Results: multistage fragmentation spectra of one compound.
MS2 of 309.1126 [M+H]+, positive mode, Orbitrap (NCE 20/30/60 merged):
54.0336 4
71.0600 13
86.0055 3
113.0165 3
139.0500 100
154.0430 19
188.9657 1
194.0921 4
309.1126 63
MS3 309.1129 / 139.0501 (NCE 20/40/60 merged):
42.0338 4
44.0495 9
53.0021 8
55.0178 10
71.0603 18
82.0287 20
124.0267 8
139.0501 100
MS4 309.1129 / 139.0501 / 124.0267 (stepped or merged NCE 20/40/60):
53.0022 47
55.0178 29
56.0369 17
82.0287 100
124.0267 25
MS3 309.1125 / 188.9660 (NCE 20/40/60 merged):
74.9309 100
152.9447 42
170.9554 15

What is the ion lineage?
C12H17N6O2S+, minus C6H10N4S gives C6H7N2O2+, minus CH3 gives C5H4N2O2+
Write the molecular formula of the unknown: C12H16N6O2S. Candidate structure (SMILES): COc1nn(C)cc1C(=O)NC1CN(c2nnc(C)s2)C1.
